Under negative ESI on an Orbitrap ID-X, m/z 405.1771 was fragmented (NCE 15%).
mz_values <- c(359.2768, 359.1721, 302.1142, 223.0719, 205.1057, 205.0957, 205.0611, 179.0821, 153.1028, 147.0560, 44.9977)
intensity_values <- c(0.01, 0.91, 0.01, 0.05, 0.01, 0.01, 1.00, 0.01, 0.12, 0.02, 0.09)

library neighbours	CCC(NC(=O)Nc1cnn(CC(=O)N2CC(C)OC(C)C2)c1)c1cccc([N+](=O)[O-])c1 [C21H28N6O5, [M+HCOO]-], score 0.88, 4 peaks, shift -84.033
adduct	[M+HCOO]-
formula	C18H24N4O4
neutral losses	CH2O2 (formic acid from the adduct) to 359.1721
smiles	NC(=O)COc1cccc(CNC(=O)N2CCCC2C(=O)NC2CC2)c1
